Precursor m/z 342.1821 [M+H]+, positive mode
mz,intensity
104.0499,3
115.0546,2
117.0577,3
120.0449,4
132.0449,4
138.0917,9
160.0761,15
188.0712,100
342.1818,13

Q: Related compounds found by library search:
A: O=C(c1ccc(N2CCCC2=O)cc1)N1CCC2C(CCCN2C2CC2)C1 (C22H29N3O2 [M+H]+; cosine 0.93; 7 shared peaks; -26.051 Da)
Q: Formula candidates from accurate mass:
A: C17H28NO4P (-2.3 ppm), C19H23N3O3 (+2.6 ppm), C15H27F3NO2P (+4.9 ppm), C14H23F4N3O2 (+6.4 ppm), C16H27N3O3S (-7.3 ppm); 41 CHNOPSFCl formulas within 10 ppm
Q: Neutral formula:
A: C19H23N3O3
Q: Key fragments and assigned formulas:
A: 160.0761 C10H10NO+, 132.0449 C8H6NO+, 120.0449 C7H6NO+, 117.0577 C8H7N+, 104.0499 C7H6N+
Q: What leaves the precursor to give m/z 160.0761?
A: C9H14N2O2
Q: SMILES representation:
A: CC1(C)CC(c2noc(-c3ccc(N4CCCC4=O)cc3)n2)CCO1
Q: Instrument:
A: Bruker timsTOF Pro 2
Q: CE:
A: 20/40/60 eV combined
Q: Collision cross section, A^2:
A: 186.4
